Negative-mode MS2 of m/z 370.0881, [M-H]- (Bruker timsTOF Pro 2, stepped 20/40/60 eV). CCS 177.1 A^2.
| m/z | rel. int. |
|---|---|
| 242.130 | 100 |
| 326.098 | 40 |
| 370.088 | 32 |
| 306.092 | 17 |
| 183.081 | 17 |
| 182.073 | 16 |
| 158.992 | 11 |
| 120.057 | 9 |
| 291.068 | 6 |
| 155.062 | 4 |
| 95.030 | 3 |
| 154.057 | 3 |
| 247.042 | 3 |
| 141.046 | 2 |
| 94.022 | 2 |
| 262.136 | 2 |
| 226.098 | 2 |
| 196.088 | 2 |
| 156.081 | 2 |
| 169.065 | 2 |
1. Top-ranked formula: C15H18FN3O5S
2. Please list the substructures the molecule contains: carboxylic acid; methoxy; aniline nitrogen; sulfonamide; benzene ring; pyrazole; aryl fluoride
3. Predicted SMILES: COCCn1nc(C)c(NS(=O)(=O)c2ccc(C(=O)O)cc2F)c1C
